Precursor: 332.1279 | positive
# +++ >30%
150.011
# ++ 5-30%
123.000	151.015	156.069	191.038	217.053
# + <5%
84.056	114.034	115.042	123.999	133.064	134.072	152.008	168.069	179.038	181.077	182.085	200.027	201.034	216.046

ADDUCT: [M+H]+
FORMULA: C16H18ClN5O
GROUPS: methoxy, tertiary amine, nitrile, benzene ring, pyrrolidine, aryl chloride
SMILES: COC1CC(c2nc(C)n[nH]2)N(Cc2ccc(Cl)cc2C#N)C1
INSTRUMENT: Bruker timsTOF Pro 2
COLLISION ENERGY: 60 eV
CCS: 174.1
